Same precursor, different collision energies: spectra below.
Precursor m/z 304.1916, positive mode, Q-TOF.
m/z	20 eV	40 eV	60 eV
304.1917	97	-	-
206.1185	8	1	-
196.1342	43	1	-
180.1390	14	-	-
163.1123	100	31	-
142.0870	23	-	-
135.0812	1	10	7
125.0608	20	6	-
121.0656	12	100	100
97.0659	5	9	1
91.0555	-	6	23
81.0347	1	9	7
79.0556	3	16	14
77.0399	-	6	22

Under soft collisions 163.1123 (C11H15O+) leads; under hard collisions 121.0656 (C8H9O+) leads.
What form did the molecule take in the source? [M+H]+
Annotate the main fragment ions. 196.1342 C11H18NO2+, 180.1390 C11H18NO+, 163.1123 C11H15O+, 142.0870 C7H12NO2+, 135.0812 C9H11O+, 125.0608 C7H9O2+, 121.0656 C8H9O+, 91.0555 C7H7+
What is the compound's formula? C18H25NO3
Structure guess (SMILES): COc1ccc(C(C)(C)CNC(=O)C2CC3CCC2O3)cc1
